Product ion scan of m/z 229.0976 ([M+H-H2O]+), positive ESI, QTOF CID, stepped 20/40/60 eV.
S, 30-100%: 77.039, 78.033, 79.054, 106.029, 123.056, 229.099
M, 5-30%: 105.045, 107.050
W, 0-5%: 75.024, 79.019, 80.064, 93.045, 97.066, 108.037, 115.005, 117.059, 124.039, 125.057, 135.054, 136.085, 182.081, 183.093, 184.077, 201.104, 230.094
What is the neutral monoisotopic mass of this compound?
246.1004
Possible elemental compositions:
C13H14N2O3 (+1.8 ppm), C10H18ClF3O (+4.3 ppm), C11H19O4P (-4.9 ppm), C8H15ClN6O (+5.3 ppm), C7H16F2N2O5 (-7.5 ppm); 16 CHNOPSFCl formulas within 10 ppm
Determine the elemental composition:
C13H14N2O3
Assigned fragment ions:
79.054 C6H7+; 78.033 C5H4N+; 77.039 C6H5+
2D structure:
O=C(NC1CC(C(=O)O)C2CC12)c1ccccn1
